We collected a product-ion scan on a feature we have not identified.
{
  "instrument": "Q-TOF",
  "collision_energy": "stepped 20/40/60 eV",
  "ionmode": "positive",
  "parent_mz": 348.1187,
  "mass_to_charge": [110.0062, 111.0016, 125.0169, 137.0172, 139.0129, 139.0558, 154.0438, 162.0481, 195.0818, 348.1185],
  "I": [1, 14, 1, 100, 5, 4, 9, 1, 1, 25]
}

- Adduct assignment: [M+H]+
- Identify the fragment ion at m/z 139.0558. C8H8FO+
- Neutral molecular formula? C17H18FN3O2S
- Unsaturation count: 10
- Elucidated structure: COc1ccc(CCCC(=O)NCc2cn3ccsc3n2)cc1F
